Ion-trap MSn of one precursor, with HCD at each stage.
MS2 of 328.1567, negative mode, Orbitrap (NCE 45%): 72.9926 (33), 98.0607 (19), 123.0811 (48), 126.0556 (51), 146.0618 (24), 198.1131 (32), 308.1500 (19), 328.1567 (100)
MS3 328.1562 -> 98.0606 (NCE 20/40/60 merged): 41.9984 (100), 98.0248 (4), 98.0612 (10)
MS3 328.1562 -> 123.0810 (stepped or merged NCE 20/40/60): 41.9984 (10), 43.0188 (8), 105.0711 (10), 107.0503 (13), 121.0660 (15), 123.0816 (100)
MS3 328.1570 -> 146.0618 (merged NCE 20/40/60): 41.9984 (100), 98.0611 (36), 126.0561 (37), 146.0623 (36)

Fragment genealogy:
C16H23FNO5- -(C11H15FO4)-> C5H8NO-
C16H23FNO5- -(C8H12FNO4)-> C8H11O-
C16H23FNO5- -(C10H14O3)-> C6H9FNO2-
Ionization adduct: [M-H]-. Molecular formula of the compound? C16H24FNO5. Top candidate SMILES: O=C(O)C1CCC(C2CCN(C(=O)C3(F)CCOCC3)CC2)O1. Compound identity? (2R,5S)-5-[1-(4-fluorooxane-4-carbonyl)piperidin-4-yl]oxolane-2-carboxylic acid.
